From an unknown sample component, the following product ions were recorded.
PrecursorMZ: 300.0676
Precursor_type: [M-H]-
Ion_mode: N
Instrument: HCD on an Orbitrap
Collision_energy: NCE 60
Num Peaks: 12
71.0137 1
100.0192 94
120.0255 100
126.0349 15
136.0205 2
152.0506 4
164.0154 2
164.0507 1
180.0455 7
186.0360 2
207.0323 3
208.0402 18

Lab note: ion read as [M-H]-, so M = 300.0676 + 1.0073 = 301.0749 Da.
Accurate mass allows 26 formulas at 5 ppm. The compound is C16H12FNO4 (-0.5 ppm, 11 rings plus double bonds).
Explaining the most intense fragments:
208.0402 C13H6NO2-, loss of C3H5FO2
180.0455 C12H6NO-, loss of C4H5FO3
120.0255 C7H3FN-, loss of C9H8O4
100.0192 C7H2N-, loss of C9H9FO4
Candidate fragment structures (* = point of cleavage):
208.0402 *Oc1ccc(Oc2ccc(C#N)cc2*)cc1
120.0255 *c1ccc(C#N)cc1F
100.0192 *c1ccc(C#N)cc1*
Identification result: Cyhalofop (C16H12FNO4) with SMILES CC(Oc1ccc(Oc2ccc(C#N)cc2F)cc1)C(=O)O.
